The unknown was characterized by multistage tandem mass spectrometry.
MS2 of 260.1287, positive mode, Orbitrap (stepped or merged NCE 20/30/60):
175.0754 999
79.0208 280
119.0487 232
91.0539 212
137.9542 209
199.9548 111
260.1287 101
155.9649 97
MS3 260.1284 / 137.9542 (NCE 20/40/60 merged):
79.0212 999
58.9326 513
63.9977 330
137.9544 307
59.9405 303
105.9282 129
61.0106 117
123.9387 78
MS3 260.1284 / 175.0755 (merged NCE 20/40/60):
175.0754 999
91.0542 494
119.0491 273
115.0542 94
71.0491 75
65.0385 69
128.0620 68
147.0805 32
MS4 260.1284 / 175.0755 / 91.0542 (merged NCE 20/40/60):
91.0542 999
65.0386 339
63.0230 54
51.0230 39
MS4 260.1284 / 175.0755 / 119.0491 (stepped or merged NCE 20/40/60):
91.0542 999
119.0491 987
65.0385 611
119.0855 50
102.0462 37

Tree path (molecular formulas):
C15H18NO3+, minus C4H7NO gives C11H11O2+, minus C4H4O2 gives C7H7+
C15H18NO3+, minus C4H7NO gives C11H11O2+, minus C3H4O gives C8H7O+
ADDUCT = [M+H-H2O]+
FORMULA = C15H19NO4
SMILES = CC(CNC(=O)c1cccc(C2CCOC2)c1)C(=O)O
